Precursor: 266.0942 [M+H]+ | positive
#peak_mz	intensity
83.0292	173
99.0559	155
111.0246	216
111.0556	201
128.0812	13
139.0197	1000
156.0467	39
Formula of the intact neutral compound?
C12H12FN3O3
Write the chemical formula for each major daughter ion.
156.0467 C7H7FNO2+, 139.0197 C7H4FO2+, 111.0556 C5H7N2O+, 111.0246 C6H4FO+, 99.0559 C4H7N2O+, 83.0292 C5H4F+
Which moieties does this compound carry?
amide; phenol; benzene ring; aryl fluoride
Predicted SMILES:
Cc1noc(CCNC(=O)c2cc(F)ccc2O)n1
Identify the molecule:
5-fluoro-2-hydroxy-N-[2-(3-methyl-1,2,4-oxadiazol-5-yl)ethyl]benzamide
MS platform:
Bruker timsTOF Pro 2
Energy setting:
40 eV
CCS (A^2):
156.4
